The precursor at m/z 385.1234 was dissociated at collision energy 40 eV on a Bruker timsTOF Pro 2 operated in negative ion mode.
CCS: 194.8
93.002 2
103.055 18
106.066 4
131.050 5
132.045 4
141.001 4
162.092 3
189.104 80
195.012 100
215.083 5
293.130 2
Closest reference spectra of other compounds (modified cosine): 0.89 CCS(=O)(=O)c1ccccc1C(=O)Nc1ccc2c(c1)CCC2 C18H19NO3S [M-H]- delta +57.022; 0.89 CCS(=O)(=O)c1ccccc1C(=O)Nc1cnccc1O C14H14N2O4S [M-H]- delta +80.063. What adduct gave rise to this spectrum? [M-H]-. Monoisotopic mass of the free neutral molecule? 386.1300. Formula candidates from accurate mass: C11H22F4N2O8 (-1.4 ppm), C20H22N2O4S (+1.7 ppm), C18H25ClFN2O2P (-5.0 ppm), C17H23F5O2S (-8.3 ppm), C15H25ClF6S (+9.6 ppm); 140 CHNOPSFCl formulas within 10 ppm. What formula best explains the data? C20H22N2O4S. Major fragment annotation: 215.083 C12H11N2O2-, 195.012 C9H7O3S-, 189.104 C11H13N2O-, 131.050 C9H7O-, 103.055 C8H7-. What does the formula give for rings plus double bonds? 11. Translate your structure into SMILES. c1(C(=O)Nc2cc(C(=O)NC3CC3)ccc2C)ccccc1S(=O)(=O)CC.
